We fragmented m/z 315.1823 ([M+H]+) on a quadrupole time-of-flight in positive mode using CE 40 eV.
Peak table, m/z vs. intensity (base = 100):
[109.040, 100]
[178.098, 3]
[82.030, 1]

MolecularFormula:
C17H22N4O2
Formula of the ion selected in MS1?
C17H23N4O2+
Report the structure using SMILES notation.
Cn1cc(C(=O)N2CCN(CCOc3ccccc3)CC2)cn1
